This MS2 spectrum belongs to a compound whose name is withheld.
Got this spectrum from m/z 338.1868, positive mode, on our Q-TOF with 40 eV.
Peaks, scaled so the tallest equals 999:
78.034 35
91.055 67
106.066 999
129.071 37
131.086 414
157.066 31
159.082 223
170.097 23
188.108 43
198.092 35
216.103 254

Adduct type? [M+H]+. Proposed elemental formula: C20H23N3O2. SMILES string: CN1CCC(Cc2ccccc2)(C(=O)NCCc2ccccn2)C1=O. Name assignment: 3-benzyl-1-methyl-2-oxo-N-[2-(pyridin-2-yl)ethyl]pyrrolidine-3-carboxamide.
